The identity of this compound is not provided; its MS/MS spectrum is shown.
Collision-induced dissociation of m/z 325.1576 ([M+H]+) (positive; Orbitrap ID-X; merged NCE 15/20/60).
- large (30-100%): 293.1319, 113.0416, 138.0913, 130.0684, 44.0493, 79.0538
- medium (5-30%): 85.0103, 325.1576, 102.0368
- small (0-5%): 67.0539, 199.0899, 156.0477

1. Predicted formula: C16H24N2O3S
2. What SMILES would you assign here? COC1(CNC(=O)NCCOc2ccccc2)CCSCC1
